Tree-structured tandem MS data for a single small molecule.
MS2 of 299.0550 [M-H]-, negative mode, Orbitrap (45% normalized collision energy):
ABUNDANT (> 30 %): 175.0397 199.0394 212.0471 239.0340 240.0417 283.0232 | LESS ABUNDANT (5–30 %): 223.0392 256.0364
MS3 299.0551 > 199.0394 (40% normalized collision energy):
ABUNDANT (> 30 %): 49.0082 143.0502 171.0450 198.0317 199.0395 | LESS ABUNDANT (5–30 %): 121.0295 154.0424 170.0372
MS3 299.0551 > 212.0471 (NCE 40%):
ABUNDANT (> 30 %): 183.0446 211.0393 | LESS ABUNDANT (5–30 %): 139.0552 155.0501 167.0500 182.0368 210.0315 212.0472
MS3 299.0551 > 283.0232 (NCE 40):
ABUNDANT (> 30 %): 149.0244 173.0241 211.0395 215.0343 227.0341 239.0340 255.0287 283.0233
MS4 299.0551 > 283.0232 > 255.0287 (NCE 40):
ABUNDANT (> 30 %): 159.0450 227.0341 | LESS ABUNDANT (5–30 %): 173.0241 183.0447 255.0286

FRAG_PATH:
C16H11O6- -(CH4)-> C15H7O6- -(CO)-> C14H7O5-
formula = C16H12O6
class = Phenylpropanoids and polyketides > Isoflavonoids > Isoflav-2-enes
smiles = COc1cc(O)cc2occ(-c3ccc(O)cc3O)c(=O)c12
name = Barpisoflavone A
reported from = Phaseolus coccineus, Lupinus luteus
